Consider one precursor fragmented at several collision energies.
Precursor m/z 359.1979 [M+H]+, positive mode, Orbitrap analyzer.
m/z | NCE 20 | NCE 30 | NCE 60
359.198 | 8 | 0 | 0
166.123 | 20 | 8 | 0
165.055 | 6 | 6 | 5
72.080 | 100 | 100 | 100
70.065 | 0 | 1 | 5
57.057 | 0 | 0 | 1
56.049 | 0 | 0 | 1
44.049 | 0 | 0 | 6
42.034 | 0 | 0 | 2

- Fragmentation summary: 166.123 C10H16NO+, 72.080 C4H10N+
- Predicted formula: C20H26N2O4
- Please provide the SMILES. COc1ccc(C(=O)NCc2ccc(OCCN(C)C)cc2)cc1OC
- Title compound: Itopride
